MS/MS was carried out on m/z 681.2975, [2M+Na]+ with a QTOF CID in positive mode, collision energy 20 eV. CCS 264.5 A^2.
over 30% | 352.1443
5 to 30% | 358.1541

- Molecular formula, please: C18H20FN3O2
